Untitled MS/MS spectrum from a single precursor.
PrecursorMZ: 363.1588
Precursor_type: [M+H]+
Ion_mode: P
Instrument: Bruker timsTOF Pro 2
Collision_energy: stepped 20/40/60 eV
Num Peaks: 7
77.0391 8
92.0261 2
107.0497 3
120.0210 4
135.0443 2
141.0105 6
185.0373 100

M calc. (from [M+H]+): 363.1588 - 1.0073 = 362.1515 Da
formula_candidates=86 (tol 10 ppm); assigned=C18H23ClN4O2; error=+1.6 ppm; rdbe=9
The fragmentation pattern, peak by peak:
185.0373 C9H10ClO2+, loss of C9H14N4
141.0105 C7H6ClO+, loss of C11H18N4O
77.0391 C6H5+, loss of C12H19ClN4O2; phenyl
Name: N-[(3-chloro-4,5-dimethoxyphenyl)methyl]-1-(pyrimidin-2-yl)piperidin-4-amine; Formula: C18H23ClN4O2; SMILES: n1cccnc1N1CCC(NCc2cc(Cl)c(OC)c(OC)c2)CC1
